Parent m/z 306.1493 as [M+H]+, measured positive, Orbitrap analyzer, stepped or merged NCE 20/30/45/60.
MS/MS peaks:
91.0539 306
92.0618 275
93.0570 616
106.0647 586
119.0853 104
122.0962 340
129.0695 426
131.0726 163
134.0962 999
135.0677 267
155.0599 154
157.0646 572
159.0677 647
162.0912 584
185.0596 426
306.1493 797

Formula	C20H19NO2
Smiles	CCN(C(=O)COc1ccc2ccccc2c1)c1ccccc1
